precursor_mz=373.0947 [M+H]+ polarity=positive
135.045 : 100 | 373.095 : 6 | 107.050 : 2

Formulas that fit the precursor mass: C15H15F3N4O2S (+1.7 ppm), C17H16N4O4S (-4.8 ppm), C12H22ClN2O7P (+5.7 ppm); 155 CHNOPSFCl formulas within 10 ppm. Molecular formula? C15H15F3N4O2S. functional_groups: amide, methoxy, benzene ring, piperazine, trifluoromethyl. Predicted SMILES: COc1cccc(C(=O)N2CCN(c3nc(C(F)(F)F)ns3)CC2)c1. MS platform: Bruker timsTOF Pro 2. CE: 20 eV. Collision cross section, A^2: 186.2.
